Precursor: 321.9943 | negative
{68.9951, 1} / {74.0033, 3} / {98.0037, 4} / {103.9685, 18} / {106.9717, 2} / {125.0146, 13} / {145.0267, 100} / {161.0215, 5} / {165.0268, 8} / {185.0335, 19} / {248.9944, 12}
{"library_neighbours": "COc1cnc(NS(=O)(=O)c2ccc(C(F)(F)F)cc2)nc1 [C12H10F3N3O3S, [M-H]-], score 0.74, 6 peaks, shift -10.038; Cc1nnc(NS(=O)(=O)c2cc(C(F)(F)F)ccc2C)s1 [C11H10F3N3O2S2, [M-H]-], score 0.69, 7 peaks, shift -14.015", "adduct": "[M-H]-", "candidate_formulas": "C10H8F3N3O2S2 (+1.8 ppm), C11H5N3O9 (-3.1 ppm), C11H7FN5O2PS (-8.2 ppm); 82 CHNOPSFCl formulas within 10 ppm", "formula": "C10H8F3N3O2S2", "precursor_ion": "C10H7F3N3O2S2-", "groups": "sulfonamide, benzene ring, trifluoromethyl", "smiles": "Cc1nnc(NS(=O)(=O)c2ccccc2C(F)(F)F)s1", "instrument": "Bruker timsTOF Pro 2", "collision_energy": "60 eV", "ccs": "159.6"}
